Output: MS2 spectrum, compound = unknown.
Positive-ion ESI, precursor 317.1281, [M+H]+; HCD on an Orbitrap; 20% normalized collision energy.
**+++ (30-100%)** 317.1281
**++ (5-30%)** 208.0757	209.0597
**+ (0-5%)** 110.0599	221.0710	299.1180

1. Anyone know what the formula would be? C20H16N2O2
2. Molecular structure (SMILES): O=C(NCc1cccnc1)c1ccccc1C(=O)c1ccccc1
